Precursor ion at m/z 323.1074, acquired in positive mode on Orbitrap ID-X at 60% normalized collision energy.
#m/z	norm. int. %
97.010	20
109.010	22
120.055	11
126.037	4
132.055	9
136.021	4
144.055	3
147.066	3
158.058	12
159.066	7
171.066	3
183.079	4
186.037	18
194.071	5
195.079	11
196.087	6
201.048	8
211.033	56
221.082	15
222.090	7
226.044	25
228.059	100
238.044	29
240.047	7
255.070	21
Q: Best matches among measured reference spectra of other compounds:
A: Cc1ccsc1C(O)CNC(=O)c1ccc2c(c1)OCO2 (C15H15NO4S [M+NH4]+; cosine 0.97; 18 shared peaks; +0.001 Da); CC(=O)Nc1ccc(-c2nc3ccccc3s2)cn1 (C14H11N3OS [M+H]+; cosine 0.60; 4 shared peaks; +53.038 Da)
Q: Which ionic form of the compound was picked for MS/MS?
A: [M+H]+
Q: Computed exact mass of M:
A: 322.1001
Q: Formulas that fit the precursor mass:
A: C16H14N6S (+0.2 ppm), C18H17F3S (-0.6 ppm), C12H16F6O3 (-0.7 ppm), C10H21F2O7P (+2.6 ppm), C9H20F2N2O6S (-2.8 ppm); 34 CHNOPSFCl formulas within 5 ppm
Q: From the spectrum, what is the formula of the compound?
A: C16H14N6S
Q: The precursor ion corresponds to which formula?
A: C16H15N6S+
Q: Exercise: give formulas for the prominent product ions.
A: 255.070 C13H11N4S+, 238.044 C13H8N3S+, 109.010 C6H5S+
Q: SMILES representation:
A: c1cnc2ncnc(NCC(c3ccsc3)n3cccn3)c2c1
